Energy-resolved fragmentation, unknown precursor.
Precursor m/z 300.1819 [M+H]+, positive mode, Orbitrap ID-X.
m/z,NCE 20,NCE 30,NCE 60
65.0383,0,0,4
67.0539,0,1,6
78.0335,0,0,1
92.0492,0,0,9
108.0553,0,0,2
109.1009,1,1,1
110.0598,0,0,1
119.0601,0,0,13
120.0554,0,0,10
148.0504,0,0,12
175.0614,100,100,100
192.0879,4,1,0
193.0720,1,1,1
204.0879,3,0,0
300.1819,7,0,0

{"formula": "C16H21N5O", "smiles": "Cn1ccc(-c2[nH]ncc2C(=O)NC2CC23CCCCC3)n1"}
